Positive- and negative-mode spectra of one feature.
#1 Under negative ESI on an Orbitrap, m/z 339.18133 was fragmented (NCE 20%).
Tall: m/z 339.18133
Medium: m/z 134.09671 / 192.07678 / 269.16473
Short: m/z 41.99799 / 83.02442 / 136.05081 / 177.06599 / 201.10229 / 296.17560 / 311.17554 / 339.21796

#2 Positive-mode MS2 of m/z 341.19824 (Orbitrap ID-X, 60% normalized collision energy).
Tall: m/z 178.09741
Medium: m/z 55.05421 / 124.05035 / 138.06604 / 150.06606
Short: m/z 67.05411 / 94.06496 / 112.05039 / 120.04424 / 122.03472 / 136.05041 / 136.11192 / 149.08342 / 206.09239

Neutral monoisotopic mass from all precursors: 340.1886 from 339.18133 as [M-H]-, 340.1910 from 341.19824 as [M+H]+.
Q: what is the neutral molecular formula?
C19H24N4O2
Write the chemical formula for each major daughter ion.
from the [M-H]- precursor, 201.10229 C12H13N2O-; 192.07678 C9H10N3O2-; 134.09671 C9H12N-; 41.99799 CNO-
Identify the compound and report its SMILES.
CC(C)c1cccc(NC(=O)C2CCCN(c3cn[nH]c(=O)c3)C2)c1
What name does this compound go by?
1-(6-OXO-1,6-DIHYDROPYRIDAZIN-4-YL)-N-[3-(PROPAN-2-YL)PHENYL]PIPERIDINE-3-CARBOXAMIDE
